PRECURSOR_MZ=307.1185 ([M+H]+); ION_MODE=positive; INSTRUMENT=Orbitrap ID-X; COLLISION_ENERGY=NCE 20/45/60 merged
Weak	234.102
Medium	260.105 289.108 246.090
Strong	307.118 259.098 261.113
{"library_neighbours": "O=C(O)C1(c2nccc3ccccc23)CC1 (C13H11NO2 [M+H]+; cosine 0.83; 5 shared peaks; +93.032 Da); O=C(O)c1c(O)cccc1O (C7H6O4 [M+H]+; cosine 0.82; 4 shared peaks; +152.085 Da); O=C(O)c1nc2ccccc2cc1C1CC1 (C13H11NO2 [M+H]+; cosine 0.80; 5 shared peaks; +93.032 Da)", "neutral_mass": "306.1117", "formula": "C17H14N4O2", "fragments": "289.108 C17H13N4O+; 261.113 C16H13N4+; 260.105 C16H12N4+; 259.098 C16H11N4+", "neutral_losses": "H2O (water) to 289.108; CH2O2 (formic acid (or H2O + CO)) to 261.113", "smiles": "Cc1ccc(C(=O)O)cc1Nc1nccc(-c2cccnc2)n1"}
